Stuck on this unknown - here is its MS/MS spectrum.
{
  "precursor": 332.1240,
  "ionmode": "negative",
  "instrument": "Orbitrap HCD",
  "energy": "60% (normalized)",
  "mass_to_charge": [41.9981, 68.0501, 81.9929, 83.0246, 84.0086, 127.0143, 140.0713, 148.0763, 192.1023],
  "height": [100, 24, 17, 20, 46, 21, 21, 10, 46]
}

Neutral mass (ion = [M-H]-): 332.1240 + 1.0073 = 333.1313 Da.
Candidates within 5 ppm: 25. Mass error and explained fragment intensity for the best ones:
C10H20N7O4P -0.5 ppm, 100%
C11H20ClN7O3 -1.0 ppm, 100%
C16H19N3O5 -3.6 ppm, 100%
C14H18F3N3O3 +3.8 ppm, 100%
C12H15N9O3 +4.5 ppm, 100%
Fragments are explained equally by C16H19N3O5 and C12H15N9O3; identified formula C16H19N3O5 (-3.6 ppm, RDBE 9).
Fragment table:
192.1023 C11H14NO2-, loss of C5H4N2O3
140.0713 C7H10NO2-, loss of C9H8N2O3
127.0143 C4H3N2O3-, loss of C12H15NO2
84.0086 C3H2NO2-, loss of C13H16N2O3
83.0246 C3H3N2O-, loss of C13H15NO4
68.0501 C4H6N-, loss of C12H12N2O5
41.9981 CNO-, loss of C15H18N2O4; cyanate
Observed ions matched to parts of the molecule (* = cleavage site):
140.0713 *NC(=O)C1CC2CCC1O2
127.0143 *N(*)C(=O)c1coc(=O)[nH]1
84.0086 *c1coc(=O)[nH]1
Record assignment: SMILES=O=C(NC1C2CN(C(=O)c3coc(=O)[nH]3)CC21)C1CC2CCC1O2; formula=C16H19N3O5
